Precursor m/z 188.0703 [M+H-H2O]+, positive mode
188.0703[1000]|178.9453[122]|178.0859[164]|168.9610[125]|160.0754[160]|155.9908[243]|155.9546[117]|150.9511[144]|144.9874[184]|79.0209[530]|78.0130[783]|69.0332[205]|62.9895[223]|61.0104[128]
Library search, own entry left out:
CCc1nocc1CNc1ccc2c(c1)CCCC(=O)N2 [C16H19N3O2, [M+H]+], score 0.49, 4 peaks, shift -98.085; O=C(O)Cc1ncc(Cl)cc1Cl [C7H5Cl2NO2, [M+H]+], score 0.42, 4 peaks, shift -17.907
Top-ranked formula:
C11H11NO3
What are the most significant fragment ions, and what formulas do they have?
160.0754 C10H10NO+; 69.0332 C4H5O+
What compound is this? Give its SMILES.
O=C(O)c1cccc(NC(=O)C2CC2)c1
Identified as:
3-[(cyclopropylcarbonyl)amino]benzoic acid
MS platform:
Orbitrap ID-X
Which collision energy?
20% (normalized)
